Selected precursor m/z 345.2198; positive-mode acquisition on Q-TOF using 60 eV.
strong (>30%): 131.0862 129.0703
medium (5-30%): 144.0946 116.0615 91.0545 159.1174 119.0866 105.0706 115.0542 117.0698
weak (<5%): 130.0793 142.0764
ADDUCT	[M+H]+
FORMULA	C20H28N2O3
GROUPS	amide, benzene ring
SMILES	C1CCC1(C(=O)NCC1(C(N)=O)CCOCC1)c1cc(C)cc(C)c1
NAME	4-({[1-(3,5-dimethylphenyl)cyclobutyl]formamido}methyl)oxane-4-carboxamide
